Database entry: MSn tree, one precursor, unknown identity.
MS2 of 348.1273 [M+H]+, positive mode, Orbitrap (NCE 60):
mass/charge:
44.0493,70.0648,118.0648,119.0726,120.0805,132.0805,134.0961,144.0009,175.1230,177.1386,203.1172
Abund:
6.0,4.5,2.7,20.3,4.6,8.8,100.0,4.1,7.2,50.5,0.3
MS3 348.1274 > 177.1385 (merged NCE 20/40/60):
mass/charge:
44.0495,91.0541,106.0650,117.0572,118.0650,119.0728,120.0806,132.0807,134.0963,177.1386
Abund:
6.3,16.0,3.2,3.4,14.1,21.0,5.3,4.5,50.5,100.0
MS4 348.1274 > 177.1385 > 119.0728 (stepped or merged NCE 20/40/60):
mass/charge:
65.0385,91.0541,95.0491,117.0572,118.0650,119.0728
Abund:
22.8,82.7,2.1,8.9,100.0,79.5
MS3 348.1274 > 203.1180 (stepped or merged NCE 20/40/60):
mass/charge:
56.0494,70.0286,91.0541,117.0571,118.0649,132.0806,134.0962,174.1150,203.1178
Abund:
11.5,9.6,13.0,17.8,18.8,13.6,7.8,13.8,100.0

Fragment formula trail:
C18H20ClFN3O+ -(C7H3ClFNO)-> C11H17N2+ -(C3H8N)-> C8H9N+
C18H20ClFN3O+ -(C6H5ClFN)-> C12H15N2O+
Formula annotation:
C18H19ClFN3O
Report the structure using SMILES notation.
Cc1ccccc1N1CCN(C(=O)Nc2ccc(F)c(Cl)c2)CC1
